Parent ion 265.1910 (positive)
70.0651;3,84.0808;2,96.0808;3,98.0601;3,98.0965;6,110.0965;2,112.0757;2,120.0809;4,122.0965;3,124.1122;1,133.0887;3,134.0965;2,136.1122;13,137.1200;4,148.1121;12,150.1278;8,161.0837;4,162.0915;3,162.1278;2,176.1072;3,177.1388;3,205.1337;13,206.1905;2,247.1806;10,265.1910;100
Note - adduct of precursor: [M+H]+
Which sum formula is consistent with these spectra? C15H24N2O2
Calculated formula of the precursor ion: C15H25N2O2+
Peak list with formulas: 205.1337 C12H17N2O+; 148.1121 C10H14N+; 136.1122 C9H14N+
Assigned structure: O=C1CCCC2C3CCC[N+]4([O-])CCCC(CN12)C34
Proper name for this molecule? Oxymatrine
Organisms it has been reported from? Sophora flavescens, Sophora tonkinensis, Sophora alopecuroides, Sophora pachycarpa and 9 more
MS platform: Orbitrap ID-X
Energy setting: stepped or merged NCE 20/45/60
